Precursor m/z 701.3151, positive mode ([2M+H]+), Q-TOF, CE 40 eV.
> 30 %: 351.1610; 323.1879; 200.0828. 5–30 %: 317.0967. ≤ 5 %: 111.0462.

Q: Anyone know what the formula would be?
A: C20H19FN4O
